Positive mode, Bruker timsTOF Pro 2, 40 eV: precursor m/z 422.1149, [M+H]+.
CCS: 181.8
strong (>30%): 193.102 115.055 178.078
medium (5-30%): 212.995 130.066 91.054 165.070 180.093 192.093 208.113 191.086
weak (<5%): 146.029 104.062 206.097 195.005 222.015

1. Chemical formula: C20H18F3N3O2S
2. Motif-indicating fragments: 91.054 = benzyl/tropylium
3. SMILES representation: c1cccc(C2CN(S(=O)(=O)c3cn(C)nc3C(F)(F)F)Cc3ccccc32)c1
